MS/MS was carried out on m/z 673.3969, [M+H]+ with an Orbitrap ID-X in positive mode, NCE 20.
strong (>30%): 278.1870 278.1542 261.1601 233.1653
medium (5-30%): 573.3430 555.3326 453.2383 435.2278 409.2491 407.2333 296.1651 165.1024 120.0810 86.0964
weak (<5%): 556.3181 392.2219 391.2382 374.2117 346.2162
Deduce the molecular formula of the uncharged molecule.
C39H52N4O6
Annotate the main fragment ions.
409.2491 C25H33N2O3+; 278.1870 C15H24N3O2+; 278.1542 C19H20NO+; 261.1601 C15H21N2O2+; 233.1653 C14H21N2O+
Which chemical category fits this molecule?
Organic acids and derivatives > Peptidomimetics > Hybrid peptides
Structure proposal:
CC(C)CC(NC(=O)C(Cc1ccccc1)CC(O)C(Cc1ccccc1)NC(=O)OC(C)(C)C)C(=O)NC(Cc1ccccc1)C(N)=O
